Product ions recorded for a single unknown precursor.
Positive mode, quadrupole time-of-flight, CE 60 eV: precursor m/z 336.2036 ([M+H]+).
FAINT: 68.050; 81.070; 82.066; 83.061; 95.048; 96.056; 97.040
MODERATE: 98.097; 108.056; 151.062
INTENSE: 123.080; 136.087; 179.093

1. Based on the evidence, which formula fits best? C16H25N5O3
2. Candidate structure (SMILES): COC(=O)C1(C)CN(C(=O)NCCc2nnc3n2CCC3)CC1C
